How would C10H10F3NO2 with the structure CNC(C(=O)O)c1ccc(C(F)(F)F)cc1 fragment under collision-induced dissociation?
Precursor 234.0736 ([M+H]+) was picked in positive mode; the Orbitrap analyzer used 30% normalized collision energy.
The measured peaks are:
moderate (5-30%)	175.0366, 203.0315, 127.0352
major (30-100%)	188.0681
